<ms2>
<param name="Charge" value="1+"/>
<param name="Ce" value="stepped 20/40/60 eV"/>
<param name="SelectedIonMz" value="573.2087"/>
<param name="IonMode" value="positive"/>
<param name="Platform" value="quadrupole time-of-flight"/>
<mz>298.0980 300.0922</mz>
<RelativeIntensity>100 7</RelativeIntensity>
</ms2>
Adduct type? [2M+Na]+. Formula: C14H17N3OS. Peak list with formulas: 298.0980 C14H17N3NaOS+.
